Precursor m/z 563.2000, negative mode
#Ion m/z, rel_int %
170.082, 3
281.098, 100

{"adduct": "[2M-H]-", "formula": "C13H18N2O3S", "smiles": "O=C(O)C1CCC(C(=O)NCCc2nccs2)CC1", "instrument": "Bruker timsTOF Pro 2", "collision_energy": "20 eV", "ccs": "237.4"}
